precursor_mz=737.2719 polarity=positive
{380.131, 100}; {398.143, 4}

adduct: [2M+Na]+
formula: C17H24FNO4S
rdbe: 6
instrument: Bruker timsTOF Pro 2
collision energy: 20/40/60 eV combined
ccs: 281.8
